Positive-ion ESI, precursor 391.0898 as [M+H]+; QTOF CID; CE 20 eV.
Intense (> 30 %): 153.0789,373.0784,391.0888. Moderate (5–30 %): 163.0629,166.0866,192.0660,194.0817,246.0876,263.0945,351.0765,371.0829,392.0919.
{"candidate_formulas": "C14H16F2N4O5S (+4.0 ppm), C15H20Cl2N4O4 (-9.3 ppm), C11H23N2O9PS (-9.4 ppm); 200 CHNOPSFCl formulas within 10 ppm", "formula": "C14H16F2N4O5S", "fragments": "373.0784 C14H15F2N4O4S+, 371.0829 C14H16FN4O5S+, 246.0876 C12H12N3O3+", "smiles": "COc1ccc(NC(=O)Cn2nc(C(F)F)c(S(C)(=O)=O)n2)cc1OC"}
